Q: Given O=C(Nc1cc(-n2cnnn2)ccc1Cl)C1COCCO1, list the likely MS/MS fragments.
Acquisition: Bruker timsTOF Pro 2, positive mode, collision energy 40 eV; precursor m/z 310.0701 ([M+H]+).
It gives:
>30%: 87.044 133.064 157.064 166.017 168.033
5-30%: 132.057 139.007 151.007 178.017 188.059 222.018 274.094
<5%: 69.033 123.995 126.011 159.043 194.012
Ion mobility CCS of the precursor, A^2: 176.5
